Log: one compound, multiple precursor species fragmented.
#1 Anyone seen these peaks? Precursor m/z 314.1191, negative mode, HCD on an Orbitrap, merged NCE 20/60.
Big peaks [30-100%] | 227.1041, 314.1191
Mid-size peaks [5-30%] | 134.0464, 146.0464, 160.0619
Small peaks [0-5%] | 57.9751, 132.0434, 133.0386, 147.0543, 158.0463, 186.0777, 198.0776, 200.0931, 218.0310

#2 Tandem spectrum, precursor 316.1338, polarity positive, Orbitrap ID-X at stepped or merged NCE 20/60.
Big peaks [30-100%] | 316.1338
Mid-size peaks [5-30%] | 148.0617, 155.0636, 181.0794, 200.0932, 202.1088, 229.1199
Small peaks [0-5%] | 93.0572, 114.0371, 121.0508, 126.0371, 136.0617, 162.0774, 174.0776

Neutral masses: 315.1264 from 314.1191 as [M-H]-; 315.1265 from 316.1338 as [M+H]+.
formula	C14H17N7S
fragments	from the [M-H]- precursor, 200.0931 C10H10N5-, 160.0619 C7H6N5-, 146.0464 C6H4N5-, 134.0464 C5H4N5-
smiles	CCc1nnc(C2CCN(c3ncnc4nc[nH]c34)CC2)s1
